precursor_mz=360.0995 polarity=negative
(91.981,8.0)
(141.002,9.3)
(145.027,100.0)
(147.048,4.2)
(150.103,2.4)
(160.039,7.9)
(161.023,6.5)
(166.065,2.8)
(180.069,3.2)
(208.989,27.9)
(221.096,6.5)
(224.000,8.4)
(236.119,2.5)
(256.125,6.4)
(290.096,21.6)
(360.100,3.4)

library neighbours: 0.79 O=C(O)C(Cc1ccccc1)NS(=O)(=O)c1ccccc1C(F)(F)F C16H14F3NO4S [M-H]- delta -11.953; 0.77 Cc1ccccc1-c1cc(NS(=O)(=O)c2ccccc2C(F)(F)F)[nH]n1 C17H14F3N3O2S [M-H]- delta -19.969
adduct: [M-H]-
formula: C15H18F3N3O2S
precursor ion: C15H17F3N3O2S-
groups: sulfonamide; benzene ring; pyrazole; trifluoromethyl
smiles: Cc1nn(C)c(C)c1CCNS(=O)(=O)c1ccccc1C(F)(F)F
instrument: Bruker timsTOF Pro 2
collision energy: 40 eV
ccs: 176.6
